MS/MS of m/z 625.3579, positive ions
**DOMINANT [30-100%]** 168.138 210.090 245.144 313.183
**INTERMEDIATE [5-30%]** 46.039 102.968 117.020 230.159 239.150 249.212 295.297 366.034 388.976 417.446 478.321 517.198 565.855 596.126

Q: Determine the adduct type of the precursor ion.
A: [2M+H]+
Q: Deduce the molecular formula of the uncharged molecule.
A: C15H22F2N4O
Q: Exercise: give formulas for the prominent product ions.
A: 168.138 C10H18NO+, 117.020 C5HN4+
Q: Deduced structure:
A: CC(C)(C)C1=CCN(C(=O)Nc2cnn(CC(F)F)c2)CC1
Q: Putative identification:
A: 4-tert-butyl-N-[1-(2,2-difluoroethyl)-1H-pyrazol-4-yl]-1,2,3,6-tetrahydropyridine-1-carboxamide
Q: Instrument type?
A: Bruker timsTOF Pro 2
Q: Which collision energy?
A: 60 eV
Q: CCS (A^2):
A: 247.9
